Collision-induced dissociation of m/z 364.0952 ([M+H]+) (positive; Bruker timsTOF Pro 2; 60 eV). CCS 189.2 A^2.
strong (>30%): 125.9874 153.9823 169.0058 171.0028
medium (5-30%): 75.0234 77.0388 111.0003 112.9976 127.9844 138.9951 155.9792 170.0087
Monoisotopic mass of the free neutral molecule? 363.0874. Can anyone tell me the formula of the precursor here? C18H19ClNO5+. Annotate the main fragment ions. 169.0058 C8H6ClO2+, 153.9823 C7H3ClO2+, 125.9874 C6H3ClO+, 111.0003 C6H4Cl+, 77.0388 C6H5+. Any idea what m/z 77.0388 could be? C6H5+. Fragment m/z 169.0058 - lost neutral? C10H13NO3. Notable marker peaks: 77.0388 = phenyl. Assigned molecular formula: C18H18ClNO5. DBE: 10. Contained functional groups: carboxylic acid; amide; methoxy; benzene ring; aryl chloride. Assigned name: 4-[4-(2-chloro-6-methoxybenzamido)phenoxy]butanoic acid. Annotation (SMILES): COc1cccc(Cl)c1C(=O)Nc1ccc(OCCCC(=O)O)cc1.
